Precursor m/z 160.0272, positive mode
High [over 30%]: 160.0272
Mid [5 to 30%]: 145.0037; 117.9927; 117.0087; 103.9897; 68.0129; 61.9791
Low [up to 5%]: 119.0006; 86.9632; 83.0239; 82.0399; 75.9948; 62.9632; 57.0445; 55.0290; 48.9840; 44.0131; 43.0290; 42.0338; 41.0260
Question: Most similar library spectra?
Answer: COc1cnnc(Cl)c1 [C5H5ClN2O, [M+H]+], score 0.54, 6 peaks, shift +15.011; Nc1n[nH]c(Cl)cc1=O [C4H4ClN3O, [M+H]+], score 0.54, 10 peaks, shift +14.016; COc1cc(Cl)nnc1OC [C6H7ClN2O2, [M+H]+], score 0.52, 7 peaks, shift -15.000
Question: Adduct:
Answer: [M+H]+
Question: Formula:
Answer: C5H6ClN3O
Question: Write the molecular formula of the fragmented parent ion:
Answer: C5H7ClN3O+
Question: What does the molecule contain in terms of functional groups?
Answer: methoxy, aryl chloride
Question: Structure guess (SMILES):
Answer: O(C)c1cc(Cl)nnc1N
Question: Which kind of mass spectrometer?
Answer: Orbitrap ID-X, MSn scans merged into one pseudo-MS2
Question: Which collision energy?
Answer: NCE 20/40/45/60 merged
